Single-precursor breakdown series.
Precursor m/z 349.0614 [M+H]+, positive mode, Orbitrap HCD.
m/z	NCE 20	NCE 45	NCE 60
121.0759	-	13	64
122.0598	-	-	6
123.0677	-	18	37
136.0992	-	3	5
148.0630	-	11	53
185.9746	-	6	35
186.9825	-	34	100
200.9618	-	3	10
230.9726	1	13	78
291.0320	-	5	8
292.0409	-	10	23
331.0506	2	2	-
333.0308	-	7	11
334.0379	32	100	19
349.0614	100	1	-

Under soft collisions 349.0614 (C16H15Cl2N4O+) leads; under hard collisions 186.9825 (C7H5Cl2N2+) leads.
FORMULA: C16H14Cl2N4O
SMILES: C(=O)(Nc1ccc(N(C)C)cc1)c1cn2cc(Cl)cc(Cl)c2n1
